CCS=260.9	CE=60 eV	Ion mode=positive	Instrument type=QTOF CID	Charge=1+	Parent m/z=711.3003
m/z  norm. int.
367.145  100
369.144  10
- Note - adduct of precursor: [2M+Na]+
- Formula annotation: C19H24N2O2S
- Annotate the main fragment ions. 367.145 C19H24N2NaO2S+
